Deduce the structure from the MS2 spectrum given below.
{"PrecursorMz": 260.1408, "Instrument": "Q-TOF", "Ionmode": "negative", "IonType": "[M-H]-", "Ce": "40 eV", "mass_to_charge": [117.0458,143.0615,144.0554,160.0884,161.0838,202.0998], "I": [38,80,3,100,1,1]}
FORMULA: C14H19N3O2
SMILES: CC(NC(=O)CC(C)(C)O)c1nc2ccccc2[nH]1
NAME: N-[(1S)-1-(1H-1,3-benzodiazol-2-yl)ethyl]-3-hydroxy-3-methylbutanamide
